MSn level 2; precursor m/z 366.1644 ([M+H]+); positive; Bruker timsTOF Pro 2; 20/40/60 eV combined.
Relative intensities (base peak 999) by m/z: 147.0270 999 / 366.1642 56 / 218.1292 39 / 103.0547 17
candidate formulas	C18H24FN3O2S (-0.6 ppm), C21H23N3OS (+2.6 ppm), C15H28NO7P (-8.8 ppm); 69 CHNOPSFCl formulas within 10 ppm
formula	C21H23N3OS
fragments	218.1292 C12H16N3O+; 147.0270 C9H7S+
smiles	NC(=O)c1ccc(CN2CCN(Cc3csc4ccccc34)CC2)cc1
name	4-({4-[(1-benzothiophen-3-yl)methyl]piperazin-1-yl}methyl)benzamide
